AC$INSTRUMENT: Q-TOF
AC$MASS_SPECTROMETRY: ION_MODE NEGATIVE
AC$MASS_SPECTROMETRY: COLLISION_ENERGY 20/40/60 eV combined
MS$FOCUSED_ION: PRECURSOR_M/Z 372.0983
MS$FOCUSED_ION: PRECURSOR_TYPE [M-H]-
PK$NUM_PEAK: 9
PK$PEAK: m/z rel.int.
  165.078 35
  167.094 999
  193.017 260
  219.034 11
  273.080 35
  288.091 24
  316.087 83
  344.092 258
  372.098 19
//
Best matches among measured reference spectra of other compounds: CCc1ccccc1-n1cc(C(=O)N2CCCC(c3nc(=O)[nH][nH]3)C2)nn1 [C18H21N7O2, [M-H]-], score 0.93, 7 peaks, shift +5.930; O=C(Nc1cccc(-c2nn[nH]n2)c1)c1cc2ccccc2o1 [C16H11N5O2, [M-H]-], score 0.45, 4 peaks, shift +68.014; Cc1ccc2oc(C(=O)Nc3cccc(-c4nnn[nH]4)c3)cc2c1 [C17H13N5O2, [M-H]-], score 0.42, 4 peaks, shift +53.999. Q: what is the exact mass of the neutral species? 373.1054. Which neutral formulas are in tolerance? C16H16ClN7O2 (+0.5 ppm), C14H29ClNO2PS2 (-2.7 ppm), C14H20F4NO4P (-2.8 ppm), C12H24ClN3O6S (-5.0 ppm); 118 CHNOPSFCl formulas within 10 ppm. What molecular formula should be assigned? C16H16ClN7O2. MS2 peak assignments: 167.094 C7H11N4O-, 165.078 C7H9N4O-. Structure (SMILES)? O=C(c1cn(-c2ccccc2Cl)nn1)N1CCCC(c2nc(=O)[nH][nH]2)C1.
